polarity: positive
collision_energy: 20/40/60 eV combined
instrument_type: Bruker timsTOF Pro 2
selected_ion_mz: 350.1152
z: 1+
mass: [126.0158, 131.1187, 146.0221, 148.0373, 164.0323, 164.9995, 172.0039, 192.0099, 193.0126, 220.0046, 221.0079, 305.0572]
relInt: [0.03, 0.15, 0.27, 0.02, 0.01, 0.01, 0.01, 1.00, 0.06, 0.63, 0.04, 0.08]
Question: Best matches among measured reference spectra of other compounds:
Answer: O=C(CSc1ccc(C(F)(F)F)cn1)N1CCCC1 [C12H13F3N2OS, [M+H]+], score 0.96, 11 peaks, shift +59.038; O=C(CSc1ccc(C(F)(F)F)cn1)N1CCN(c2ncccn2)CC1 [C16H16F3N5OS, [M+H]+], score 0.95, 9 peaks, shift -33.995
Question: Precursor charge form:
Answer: [M+H]+
Question: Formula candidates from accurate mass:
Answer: C15H22F2NO2PS (+0.7 ppm), C14H18F3N3O2S (+2.1 ppm), C14H21FNO6P (-3.2 ppm), C9H21F2N5O3S2 (+7.3 ppm); 89 CHNOPSFCl formulas within 10 ppm
Question: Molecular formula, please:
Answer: C14H18F3N3O2S
Question: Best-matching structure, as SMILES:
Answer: CCNC(=O)CN(CC)C(=O)CSc1ccc(C(F)(F)F)cn1
